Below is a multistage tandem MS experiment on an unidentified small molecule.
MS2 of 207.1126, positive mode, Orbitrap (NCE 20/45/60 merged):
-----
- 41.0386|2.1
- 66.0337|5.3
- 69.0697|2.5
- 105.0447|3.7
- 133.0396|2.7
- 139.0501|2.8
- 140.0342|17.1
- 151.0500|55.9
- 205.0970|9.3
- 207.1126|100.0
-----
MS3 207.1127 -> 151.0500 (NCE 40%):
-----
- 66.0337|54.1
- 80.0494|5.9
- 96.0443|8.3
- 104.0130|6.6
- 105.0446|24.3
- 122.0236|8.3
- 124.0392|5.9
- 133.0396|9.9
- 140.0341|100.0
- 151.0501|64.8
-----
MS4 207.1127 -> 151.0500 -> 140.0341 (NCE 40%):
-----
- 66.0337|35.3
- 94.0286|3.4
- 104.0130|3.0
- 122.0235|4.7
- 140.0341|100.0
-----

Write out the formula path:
C11H15N2O2+ -(C4H8)-> C7H7N2O2+
Question: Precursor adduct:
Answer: [M+H]+
Question: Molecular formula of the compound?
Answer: C11H14N2O2
Question: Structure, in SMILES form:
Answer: CC1CCN(c2cc(C(=O)O)ccn2)C1
Question: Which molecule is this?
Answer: 2-(3-methylpyrrolidin-1-yl)pyridine-4-carboxylic acid
